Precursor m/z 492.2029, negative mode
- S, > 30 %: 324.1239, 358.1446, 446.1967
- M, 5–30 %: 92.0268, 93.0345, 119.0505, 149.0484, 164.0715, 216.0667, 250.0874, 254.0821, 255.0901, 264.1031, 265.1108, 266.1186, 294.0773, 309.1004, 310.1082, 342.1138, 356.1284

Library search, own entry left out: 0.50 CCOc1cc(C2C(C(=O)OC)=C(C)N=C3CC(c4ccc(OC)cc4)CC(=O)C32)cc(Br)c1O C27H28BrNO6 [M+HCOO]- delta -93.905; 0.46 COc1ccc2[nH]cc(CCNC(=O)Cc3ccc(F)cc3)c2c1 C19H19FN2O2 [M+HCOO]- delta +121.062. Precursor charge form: [M+HCOO]-. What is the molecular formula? C27H29NO5. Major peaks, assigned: 446.1967 C27H28NO5-, 358.1446 C23H20NO3-, 324.1239 C19H18NO4-, 255.0901 C15H13NO3-, 254.0821 C15H12NO3-, 164.0715 C9H10NO2-, 93.0345 C6H5O-, 92.0268 C6H4O-. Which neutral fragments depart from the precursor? CH2O2 (formic acid from the adduct) to 446.1967. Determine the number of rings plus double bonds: 14. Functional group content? ester; ketone; methoxy; benzene ring. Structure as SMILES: CCOc1ccc(C2C(C(=O)OC)=C(C)NC3=C2C(=O)CC(c2ccc(OC)cc2)C3)cc1. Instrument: Orbitrap ID-X, MSn scans merged into one pseudo-MS2. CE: NCE 20/30/40/60 merged.
